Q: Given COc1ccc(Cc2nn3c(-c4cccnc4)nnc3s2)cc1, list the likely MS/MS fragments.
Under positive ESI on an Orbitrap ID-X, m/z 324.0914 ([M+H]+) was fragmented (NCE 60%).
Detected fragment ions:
big peaks (> 30 %)	105.0443 121.0643
mid-size peaks (5–30 %)	91.0538
small peaks (≤ 5 %)	95.0487 148.0083
